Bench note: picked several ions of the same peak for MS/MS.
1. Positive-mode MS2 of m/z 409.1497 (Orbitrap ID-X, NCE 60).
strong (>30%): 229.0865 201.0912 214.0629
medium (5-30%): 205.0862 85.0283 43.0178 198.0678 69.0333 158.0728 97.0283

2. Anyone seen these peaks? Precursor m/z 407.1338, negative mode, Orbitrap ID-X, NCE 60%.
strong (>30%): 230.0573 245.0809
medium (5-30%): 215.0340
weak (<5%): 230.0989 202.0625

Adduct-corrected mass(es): 408.1424 from 409.1497 as [M+H]+; 408.1411 from 407.1338 as [M-H]-.
- Provide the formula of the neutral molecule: C20H24O9
- Label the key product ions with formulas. from the [M+H]+ precursor, 229.0865 C14H13O3+, 214.0629 C13H10O3+, 205.0862 C12H13O3+, 201.0912 C13H13O2+, 85.0283 C4H5O2+
- Compound: Torachrysone 8-O-Glucoside
- Which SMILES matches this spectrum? COc1cc(OC2OC(CO)C(O)C(O)C2O)c2c(O)c(C(C)=O)c(C)cc2c1
